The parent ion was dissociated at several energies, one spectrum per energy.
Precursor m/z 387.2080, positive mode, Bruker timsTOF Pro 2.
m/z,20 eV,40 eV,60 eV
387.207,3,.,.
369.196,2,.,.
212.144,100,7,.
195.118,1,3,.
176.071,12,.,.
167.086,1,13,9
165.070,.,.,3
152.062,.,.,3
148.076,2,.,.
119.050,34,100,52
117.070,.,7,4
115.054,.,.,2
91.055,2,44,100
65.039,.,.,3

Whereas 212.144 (C15H18N+) is the most intense fragment under gentle conditions, 91.055 (C7H7+) prevails under harsh ones.
Adduct: [M+H]+
Formula: C25H26N2O2
Smiles: Cc1ccccc1C(=O)NCC(=O)NCCC(c1ccccc1)c1ccccc1
